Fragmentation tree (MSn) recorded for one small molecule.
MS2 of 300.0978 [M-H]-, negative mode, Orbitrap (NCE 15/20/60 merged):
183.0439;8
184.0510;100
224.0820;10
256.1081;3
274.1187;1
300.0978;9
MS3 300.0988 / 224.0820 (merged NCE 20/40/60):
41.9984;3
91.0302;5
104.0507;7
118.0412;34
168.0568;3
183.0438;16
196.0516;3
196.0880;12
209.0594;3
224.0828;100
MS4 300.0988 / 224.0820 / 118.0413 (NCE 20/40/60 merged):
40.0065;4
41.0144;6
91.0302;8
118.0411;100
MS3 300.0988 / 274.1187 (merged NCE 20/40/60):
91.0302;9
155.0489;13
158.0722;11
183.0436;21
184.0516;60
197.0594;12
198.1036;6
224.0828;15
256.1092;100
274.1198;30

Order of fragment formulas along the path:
C15H14N3O4-, minus C2H4O3 gives C13H10N3O-
formula: C15H15N3O4
smiles: COCCCn1c(C(=O)O)cc2c(=O)n3ccccc3nc21
